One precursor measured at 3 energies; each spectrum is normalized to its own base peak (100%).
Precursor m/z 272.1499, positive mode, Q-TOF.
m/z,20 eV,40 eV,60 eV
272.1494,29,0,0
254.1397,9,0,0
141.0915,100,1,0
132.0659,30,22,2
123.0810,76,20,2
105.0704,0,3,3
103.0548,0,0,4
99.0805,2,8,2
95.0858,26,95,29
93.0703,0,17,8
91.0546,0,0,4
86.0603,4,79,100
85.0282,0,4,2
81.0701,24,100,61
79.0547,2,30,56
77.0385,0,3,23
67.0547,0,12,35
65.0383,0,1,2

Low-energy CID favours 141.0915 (C8H13O2+), whereas high-energy CID favours 86.0603 (C4H8NO+).
Adduct: [M+H]+
Formula: C13H21NO5
Smiles: CC1CCC(CCC(=O)N2CCOCC2C(=O)O)O1
